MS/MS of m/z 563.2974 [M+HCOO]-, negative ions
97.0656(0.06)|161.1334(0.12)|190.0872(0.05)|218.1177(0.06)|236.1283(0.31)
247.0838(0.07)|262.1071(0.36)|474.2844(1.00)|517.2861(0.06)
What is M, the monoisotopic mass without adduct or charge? 518.2992
Proposed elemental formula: C28H42N2O7
Structural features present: lactam, phenol, alcohol, methoxy, carbamate, benzene ring
Q: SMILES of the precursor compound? COC1CCC=C(C)C(=O)Nc2cc(O)cc(c2)CC(C)CC(OC)C(O)C(C)C=C(C)C1OC(N)=O
Instrument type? Orbitrap ID-X
Collision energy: NCE 15/20/60 merged
